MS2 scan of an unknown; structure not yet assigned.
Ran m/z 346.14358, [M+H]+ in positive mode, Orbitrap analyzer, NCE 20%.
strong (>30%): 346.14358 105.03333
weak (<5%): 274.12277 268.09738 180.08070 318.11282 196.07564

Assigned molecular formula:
C22H19NO3
Name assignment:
ethyl 4-(benzoylanilino)benzoate
Which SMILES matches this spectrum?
CCOC(=O)c1ccc(N(C(=O)c2ccccc2)c2ccccc2)cc1
